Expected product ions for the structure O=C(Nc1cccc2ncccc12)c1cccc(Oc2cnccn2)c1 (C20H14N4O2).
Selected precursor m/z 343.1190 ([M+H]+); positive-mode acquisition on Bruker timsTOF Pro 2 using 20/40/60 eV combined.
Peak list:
Major, 30-100%: 171.0561 [C10H7N2O+]; 199.0509 [C11H7N2O2+]; 343.1204 [C20H15N4O2+]
Moderate, 5-30%: 116.0504; 117.0564; 143.0613 [C9H7N2+]; 144.0686 [C9H8N2+]; 146.0607
